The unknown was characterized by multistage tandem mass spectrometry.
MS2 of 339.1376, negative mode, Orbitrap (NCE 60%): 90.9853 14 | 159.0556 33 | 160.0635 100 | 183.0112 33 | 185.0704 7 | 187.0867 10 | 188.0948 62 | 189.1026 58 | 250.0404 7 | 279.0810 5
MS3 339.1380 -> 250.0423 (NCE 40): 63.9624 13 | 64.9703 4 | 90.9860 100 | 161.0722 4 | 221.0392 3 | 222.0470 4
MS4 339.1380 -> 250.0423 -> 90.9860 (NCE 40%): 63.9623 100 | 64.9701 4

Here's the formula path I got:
C16H23N2O4S- -(C5H13O)-> C11H10N2O3S- -(C9H7N2O)-> C2H3O2S-
Which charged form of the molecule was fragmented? [M-H]-
Which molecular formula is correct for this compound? C16H24N2O4S
Tentative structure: CCN1C(=O)CCc2cc(NS(=O)(=O)CCOC(C)C)ccc21
